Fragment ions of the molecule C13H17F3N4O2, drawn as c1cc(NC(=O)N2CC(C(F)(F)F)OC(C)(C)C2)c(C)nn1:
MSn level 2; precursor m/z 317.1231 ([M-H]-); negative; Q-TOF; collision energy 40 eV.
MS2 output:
over 30%: 108.0572	112.0765
5 to 30%: 68.9969	84.0257	94.0665	134.0352
up to 5%: 97.0529	124.0559
